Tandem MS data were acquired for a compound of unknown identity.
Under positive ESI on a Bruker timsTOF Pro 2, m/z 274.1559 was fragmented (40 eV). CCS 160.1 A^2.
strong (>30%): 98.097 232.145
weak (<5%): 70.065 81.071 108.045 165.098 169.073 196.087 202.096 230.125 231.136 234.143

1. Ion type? [M+H-H2O]+
2. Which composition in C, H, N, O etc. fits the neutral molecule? C15H21N3O3
3. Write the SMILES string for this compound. CC(=O)NCC1CCCCN1C(=O)Cc1ccc(O)cn1
